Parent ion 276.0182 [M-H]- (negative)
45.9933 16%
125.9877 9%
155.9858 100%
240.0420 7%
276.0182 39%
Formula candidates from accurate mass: C12H8ClN3O3 (+0.2 ppm), C11H8N3O4P (+0.8 ppm), C7H5F2N5O5 (-1.4 ppm), C5H14Cl2N5O2P (-2.7 ppm), C9H9ClFN3O4 (-3.9 ppm); 22 CHNOPSFCl formulas within 5 ppm
Composition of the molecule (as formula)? C12H8ClN3O3
Main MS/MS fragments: 240.0420 C12H6N3O3-, 155.9858 C6H3ClNO2-, 125.9877 C6H3ClO-, 45.9933 NO2-
So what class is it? Benzene and substituted derivatives / Benzoic acids and derivatives
Structure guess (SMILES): O=C(Nc1ccncc1)c1cc([N+](=O)[O-])ccc1Cl
Any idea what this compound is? 2-Chloro-5-nitro-N-4-pyridinylbenzamide
Which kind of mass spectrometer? Orbitrap ID-X, MSn scans merged into one pseudo-MS2
Energy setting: merged NCE 20/30/40/60
